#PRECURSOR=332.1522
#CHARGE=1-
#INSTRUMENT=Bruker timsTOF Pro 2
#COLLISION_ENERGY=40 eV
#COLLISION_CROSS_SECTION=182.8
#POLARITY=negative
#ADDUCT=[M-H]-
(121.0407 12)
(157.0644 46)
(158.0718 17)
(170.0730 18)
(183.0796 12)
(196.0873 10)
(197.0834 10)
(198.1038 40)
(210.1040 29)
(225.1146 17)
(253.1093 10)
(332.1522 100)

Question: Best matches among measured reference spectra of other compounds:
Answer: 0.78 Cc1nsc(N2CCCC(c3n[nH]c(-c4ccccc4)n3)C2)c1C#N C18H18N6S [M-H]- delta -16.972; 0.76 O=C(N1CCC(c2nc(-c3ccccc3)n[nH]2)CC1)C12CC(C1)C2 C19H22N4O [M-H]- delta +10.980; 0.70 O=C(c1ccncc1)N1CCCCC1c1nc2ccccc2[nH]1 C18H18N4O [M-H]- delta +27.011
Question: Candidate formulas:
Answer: C19H19N5O (+1.5 ppm), C18H24ClN3O (-3.9 ppm), C9H25FN5O5P (+5.2 ppm), C13H21F2N5O3 (-5.3 ppm), C11H26ClF2N5S (+8.8 ppm); 36 CHNOPSFCl formulas within 10 ppm
Question: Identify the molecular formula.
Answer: C19H19N5O
Question: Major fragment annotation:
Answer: 210.1040 C13H12N3-, 198.1038 C12H12N3-, 170.0730 C10H8N3-
Question: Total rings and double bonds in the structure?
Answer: 13
Question: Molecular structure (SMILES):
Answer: O=C(c1ccncc1)N1CCCC(c2nc(-c3ccccc3)n[nH]2)C1
